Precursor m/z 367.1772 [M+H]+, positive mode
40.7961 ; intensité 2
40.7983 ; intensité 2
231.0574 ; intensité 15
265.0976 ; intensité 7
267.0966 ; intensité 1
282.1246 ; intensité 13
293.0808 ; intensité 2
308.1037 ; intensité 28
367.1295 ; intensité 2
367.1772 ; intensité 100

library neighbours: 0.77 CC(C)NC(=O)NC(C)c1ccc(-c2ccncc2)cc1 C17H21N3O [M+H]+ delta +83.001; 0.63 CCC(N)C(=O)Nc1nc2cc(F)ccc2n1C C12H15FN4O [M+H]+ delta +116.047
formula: C20H22N4O3
fragments: 308.1037 C17H14N3O3+, 282.1246 C16H16N3O2+, 265.0976 C16H13N2O2+
smiles: CCCNC(=O)N1N=C(c2ccc(N)cc2)c2cc3c(cc2C1C)OCO3
instrument: Orbitrap ID-X
collision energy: NCE 20%
